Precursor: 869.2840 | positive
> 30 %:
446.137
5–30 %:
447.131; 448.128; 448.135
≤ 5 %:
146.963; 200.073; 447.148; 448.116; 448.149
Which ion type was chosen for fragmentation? [2M+Na]+. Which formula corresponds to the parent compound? C22H22ClN5O2. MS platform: Bruker timsTOF Pro 2. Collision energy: 60 eV. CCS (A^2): 272.0.
